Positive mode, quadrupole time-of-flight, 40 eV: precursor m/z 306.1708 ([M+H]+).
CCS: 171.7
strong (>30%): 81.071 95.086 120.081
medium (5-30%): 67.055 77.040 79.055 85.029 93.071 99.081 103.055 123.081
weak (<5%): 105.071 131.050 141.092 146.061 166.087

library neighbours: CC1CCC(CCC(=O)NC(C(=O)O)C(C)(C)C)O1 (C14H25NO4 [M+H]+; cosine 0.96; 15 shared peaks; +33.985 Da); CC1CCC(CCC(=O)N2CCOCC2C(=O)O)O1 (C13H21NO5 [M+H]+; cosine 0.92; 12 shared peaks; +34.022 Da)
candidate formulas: C14H24FNO5 (-1.1 ppm), C17H23NO4 (+2.7 ppm), C17H24ClN3 (-7.7 ppm), C12H21F2N5O2 (-9.2 ppm); 18 CHNOPSFCl formulas within 10 ppm
formula: C17H23NO4
fragments: 123.081 C8H11O+, 120.081 C8H10N+, 99.081 C6H11O+, 95.086 C7H11+, 93.071 C7H9+, 81.071 C6H9+, 79.055 C6H7+, 67.055 C5H7+
diagnostic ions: 120.081 = phenylalanine immonium; 77.040 = phenyl
rdbe: 7
groups: carboxylic acid; amide; benzene ring
smiles: CC1CCC(CCC(=O)NC(Cc2ccccc2)C(=O)O)O1
name: (2S)-2-[3-(5-methyloxolan-2-yl)propanamido]-3-phenylpropanoic acid
